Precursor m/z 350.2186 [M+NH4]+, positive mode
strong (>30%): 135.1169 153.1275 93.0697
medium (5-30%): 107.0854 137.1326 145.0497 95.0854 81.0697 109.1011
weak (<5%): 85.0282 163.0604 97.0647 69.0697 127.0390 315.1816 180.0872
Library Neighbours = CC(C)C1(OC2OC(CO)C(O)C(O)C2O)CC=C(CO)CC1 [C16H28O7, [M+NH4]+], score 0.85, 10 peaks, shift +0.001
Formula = C16H28O7
Rdbe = 3
Class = Prenol lipids / Terpene glycosides
Np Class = Terpenoids / Monoterpenoids / Acyclic monoterpenoids
Smiles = CC(C)=CCC(O)C(C)=CCOC1OC(CO)C(O)C(O)C1O
Name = Rosiridin
Main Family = Crassulaceae
Instrument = Orbitrap ID-X
Collision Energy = NCE 15
